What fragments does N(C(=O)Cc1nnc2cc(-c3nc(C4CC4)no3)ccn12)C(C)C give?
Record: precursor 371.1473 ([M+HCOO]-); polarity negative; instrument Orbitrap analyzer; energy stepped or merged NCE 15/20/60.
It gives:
# strong [>30%]
44.9976 / 157.0510 / 240.0879 [C12H10N5O-] / 325.1408 [C16H17N6O2-]
# medium [5-30%]
41.9980 [CNO-] / 116.0247 [C6H2N3-] / 197.0823 / 282.1350
# weak [<5%]
117.0325 [C6H3N3-] / 199.0489
